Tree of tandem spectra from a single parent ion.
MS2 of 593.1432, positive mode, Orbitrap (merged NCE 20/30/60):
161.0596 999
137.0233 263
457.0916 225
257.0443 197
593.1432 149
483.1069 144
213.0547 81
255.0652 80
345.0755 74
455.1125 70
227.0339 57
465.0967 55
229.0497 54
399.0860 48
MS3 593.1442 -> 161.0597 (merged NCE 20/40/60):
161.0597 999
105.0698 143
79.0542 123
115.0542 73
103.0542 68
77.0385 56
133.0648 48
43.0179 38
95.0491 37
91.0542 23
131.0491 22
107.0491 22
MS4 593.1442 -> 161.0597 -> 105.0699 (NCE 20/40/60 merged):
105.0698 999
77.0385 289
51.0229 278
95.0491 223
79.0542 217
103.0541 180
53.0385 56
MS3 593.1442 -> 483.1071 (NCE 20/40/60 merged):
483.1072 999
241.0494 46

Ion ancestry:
C34H25O10+ -(C24H16O8)-> C10H9O2+ -(C2O2)-> C8H9+
C34H25O10+ -(C6H6O2)-> C28H19O8+
Q: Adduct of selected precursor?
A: [M+H]+
Q: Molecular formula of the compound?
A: C34H24O10
Q: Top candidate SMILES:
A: CC12CC(c3ccc(O)cc3O1)C13OC1(c1ccc(O)cc1O)Oc1cc(-c4cc5ccc(O)cc5o4)cc(O)c1C3C2=O
Q: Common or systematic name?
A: Mulberrofuran q
Q: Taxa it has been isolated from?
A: Morus alba, Morus mongolica
